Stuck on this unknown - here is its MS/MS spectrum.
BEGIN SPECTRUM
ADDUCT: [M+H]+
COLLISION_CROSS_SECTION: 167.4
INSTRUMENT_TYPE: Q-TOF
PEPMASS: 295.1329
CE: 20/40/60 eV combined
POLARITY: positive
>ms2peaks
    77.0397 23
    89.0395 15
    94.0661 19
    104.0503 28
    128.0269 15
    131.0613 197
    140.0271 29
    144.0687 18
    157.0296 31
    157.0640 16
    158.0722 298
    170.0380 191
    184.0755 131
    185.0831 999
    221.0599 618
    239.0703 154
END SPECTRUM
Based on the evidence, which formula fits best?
C14H19ClN4O
In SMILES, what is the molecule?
CC(C)(C)n1ncnc1CNc1cc(CO)ccc1Cl
